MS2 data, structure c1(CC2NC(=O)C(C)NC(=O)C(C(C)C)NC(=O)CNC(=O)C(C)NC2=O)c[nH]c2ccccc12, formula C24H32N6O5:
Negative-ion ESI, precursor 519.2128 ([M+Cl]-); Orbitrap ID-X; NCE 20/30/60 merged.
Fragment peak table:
m/z	height	ion
87.0557	12
127.0506	21
144.0770	19
183.0877	17
197.1035	48
201.0985	19
215.1138	17
225.1346	100
243.1451	63
354.1773	33	C15H24N5O5-
483.2361	86	C24H31N6O5-
519.2120	46
